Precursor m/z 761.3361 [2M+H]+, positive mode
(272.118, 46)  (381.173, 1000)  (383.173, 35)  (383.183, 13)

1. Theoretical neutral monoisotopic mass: 380.1649
2. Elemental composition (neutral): C21H21FN4O2
3. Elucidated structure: Cc1cccnc1OC1CCN(C(=O)c2ccn(-c3ccccc3F)n2)CC1
4. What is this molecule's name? 2-({1-[1-(2-fluorophenyl)-1H-pyrazole-3-carbonyl]piperidin-4-yl}oxy)-3-methylpyridine
5. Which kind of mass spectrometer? Bruker timsTOF Pro 2
6. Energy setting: 20 eV
7. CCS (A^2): 282.3
